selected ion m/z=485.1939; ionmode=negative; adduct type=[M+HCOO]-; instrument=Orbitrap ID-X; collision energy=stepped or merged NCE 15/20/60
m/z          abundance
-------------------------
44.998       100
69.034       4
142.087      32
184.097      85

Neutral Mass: 440.1947
Formula: C24H28N2O6
Name: 1-(2H-1,3-BENZODIOXOL-5-YL)-2-(4-METHOXYPHENYL)-N-(3-METHOXYPROPYL)-6-OXOPIPERIDINE-3-CARBOXAMIDE
Smiles: COCCCNC(=O)C1CCC(=O)N(c2ccc3c(c2)OCO3)C1c1ccc(OC)cc1
